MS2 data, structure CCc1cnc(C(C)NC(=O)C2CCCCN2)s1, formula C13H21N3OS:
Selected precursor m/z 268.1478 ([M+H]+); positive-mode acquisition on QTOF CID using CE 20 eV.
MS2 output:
84.0806	1000 = C5H10N+
140.0534	547 = C7H10NS+
157.0797	370 = C7H13N2S+
268.1480	277 = C13H22N3OS+
137.1079	27 = C8H13N2+
